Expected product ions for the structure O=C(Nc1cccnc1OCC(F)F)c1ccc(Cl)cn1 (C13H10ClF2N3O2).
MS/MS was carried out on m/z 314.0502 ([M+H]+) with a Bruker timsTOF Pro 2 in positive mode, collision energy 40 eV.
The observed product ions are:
111.9958 100
114.0115 13
136.0274 13
137.0351 45
139.9904 52
181.0417 6
201.0475 24
221.0358 5
232.0280 11
249.0309 9
